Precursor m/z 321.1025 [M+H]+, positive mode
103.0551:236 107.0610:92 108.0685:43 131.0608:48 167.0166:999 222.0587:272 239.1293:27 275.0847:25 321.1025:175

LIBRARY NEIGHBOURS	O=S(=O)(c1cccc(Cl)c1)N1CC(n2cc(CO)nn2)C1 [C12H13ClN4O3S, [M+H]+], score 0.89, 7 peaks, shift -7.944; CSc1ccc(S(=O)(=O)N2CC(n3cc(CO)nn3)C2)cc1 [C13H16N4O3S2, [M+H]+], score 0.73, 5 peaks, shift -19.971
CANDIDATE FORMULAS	C13H24Cl2F2S (+2.6 ppm), C14H16N4O3S (+2.8 ppm), C13H18ClF5O (-4.4 ppm), C10H22ClFN2O4S (-6.4 ppm), C13H20O7S (+7.0 ppm); 73 CHNOPSFCl formulas within 10 ppm
FORMULA	C14H16N4O3S
FRAGMENTS	222.0587 C11H12NO2S+; 167.0166 C8H7O2S+; 103.0551 C8H7+
RDBE	9
SMILES	C=Cc1ccc(S(=O)(=O)N2CC(n3cc(CO)nn3)C2)cc1
INSTRUMENT	Bruker timsTOF Pro 2
COLLISION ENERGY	20 eV
